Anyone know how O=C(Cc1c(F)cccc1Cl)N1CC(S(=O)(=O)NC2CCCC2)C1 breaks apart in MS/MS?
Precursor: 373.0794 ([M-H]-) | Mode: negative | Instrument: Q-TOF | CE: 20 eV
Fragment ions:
major (over 30%): 203.0868 289.1119 373.0801
moderate (5 to 30%): 143.0073 148.0445 166.0074
CCS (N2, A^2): 189.4
